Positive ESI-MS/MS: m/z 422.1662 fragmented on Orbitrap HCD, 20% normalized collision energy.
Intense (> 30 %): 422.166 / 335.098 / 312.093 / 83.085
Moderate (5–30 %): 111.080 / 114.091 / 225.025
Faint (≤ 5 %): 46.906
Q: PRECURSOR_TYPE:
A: [M+H]+
Q: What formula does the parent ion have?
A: C21H29ClN3O2S+
Q: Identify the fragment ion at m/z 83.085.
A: C6H11+
Q: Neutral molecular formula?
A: C21H28ClN3O2S
Q: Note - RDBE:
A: 9
Q: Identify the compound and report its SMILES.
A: Cc1c(Cl)ccc2sc(N(CCN3CCOCC3)C(=O)C3CCCCC3)nc12
